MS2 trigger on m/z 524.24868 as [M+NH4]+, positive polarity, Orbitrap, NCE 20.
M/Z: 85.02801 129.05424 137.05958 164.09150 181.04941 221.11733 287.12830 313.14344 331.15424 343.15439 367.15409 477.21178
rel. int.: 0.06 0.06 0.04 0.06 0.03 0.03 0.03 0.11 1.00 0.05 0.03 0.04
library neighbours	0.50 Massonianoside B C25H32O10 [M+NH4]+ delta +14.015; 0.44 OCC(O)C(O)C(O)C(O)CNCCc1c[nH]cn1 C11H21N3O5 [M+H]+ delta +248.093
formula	C26H34O10
fragments	477.21178 C25H33O9+, 343.15439 C20H23O5+, 331.15424 C19H23O5+, 313.14344 C19H21O4+, 287.12830 C17H19O4+, 137.05958 C8H9O2+, 129.05424 C6H9O3+, 85.02801 C4H5O2+
class	Phenylpropanoids and polyketides / 2-arylbenzofuran flavonoids
smiles	COc1cc(C2Oc3c(OC)cc(CCCO)cc3C2CO)ccc1OC1OC(C)C(O)C(O)C1O
name	Icariside E4
reported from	Acer truncatum, Acer saccharum
